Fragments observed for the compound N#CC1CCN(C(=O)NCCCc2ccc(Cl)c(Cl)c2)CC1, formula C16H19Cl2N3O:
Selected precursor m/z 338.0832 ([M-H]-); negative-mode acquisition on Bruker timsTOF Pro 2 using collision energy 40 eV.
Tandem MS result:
strong (>30%): 107.061 109.078 158.977
weak (<5%): 182.977
CCS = 184.2
